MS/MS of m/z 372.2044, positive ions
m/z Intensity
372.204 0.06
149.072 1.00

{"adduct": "[M+H]+", "candidate_formulas": "C16H32ClF2N3S (-0.6 ppm), C19H25N5O3 (+3.7 ppm), C17H27F2N5S (+4.3 ppm); 48 CHNOPSFCl formulas within 10 ppm", "formula": "C19H25N5O3", "groups": "amide; pyridine; piperidine", "smiles": "c1(C2CCCCN2C(=O)c2ccc(N(C)C)nc2)nnc(C2CCCO2)o1", "instrument": "Bruker timsTOF Pro 2", "collision_energy": "20 eV", "ccs": "186.6"}
